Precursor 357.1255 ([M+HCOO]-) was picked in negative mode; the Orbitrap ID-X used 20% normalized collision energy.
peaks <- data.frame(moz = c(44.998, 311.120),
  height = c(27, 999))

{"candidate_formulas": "C10H18F6N2O2 (+0.2 ppm), C18H17FN2O2 (-0.3 ppm), C13H20F4N2S (-3.3 ppm), C15H18F2N2O3 (-4.0 ppm); 21 CHNOPSFCl formulas within 5 ppm", "formula": "C18H17FN2O2", "precursor_ion": "C19H18FN2O4-", "fragments": "311.120 C18H16FN2O2-", "smiles": "CC(=O)Nc1cccc(NC(=O)C2(c3ccc(F)cc3)CC2)c1"}
